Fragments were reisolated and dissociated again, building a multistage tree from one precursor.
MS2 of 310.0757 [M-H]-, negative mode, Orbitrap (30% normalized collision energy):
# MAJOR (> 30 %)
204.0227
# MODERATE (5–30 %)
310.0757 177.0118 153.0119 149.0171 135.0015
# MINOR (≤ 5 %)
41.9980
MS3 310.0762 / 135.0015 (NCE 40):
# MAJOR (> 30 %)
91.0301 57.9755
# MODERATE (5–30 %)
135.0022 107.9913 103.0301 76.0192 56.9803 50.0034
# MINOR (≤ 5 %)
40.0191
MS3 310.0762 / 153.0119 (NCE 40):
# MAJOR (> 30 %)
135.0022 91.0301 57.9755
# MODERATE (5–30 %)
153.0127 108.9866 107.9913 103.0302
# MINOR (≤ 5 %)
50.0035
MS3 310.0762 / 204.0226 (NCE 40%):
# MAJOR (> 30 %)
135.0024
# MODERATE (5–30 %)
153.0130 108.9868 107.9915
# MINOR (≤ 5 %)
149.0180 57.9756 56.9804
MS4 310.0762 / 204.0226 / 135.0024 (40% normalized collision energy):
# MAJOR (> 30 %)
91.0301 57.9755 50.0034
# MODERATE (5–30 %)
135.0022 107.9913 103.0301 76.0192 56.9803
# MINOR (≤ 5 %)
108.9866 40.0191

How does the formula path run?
C15H12N5OS-, minus C9H9N3O gives C6H3N2S-
C15H12N5OS-, minus C6H6N2 gives C9H6N3OS-, minus C3H3NO gives C6H3N2S-
Q: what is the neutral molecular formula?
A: C15H13N5OS
Q: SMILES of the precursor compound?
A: O=C(NC1CN(c2ccccn2)C1)c1ccc2nsnc2c1
